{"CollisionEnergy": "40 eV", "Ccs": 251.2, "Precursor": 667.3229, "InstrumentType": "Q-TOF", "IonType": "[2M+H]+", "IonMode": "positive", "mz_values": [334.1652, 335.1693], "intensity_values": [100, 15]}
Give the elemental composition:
C18H23NO5
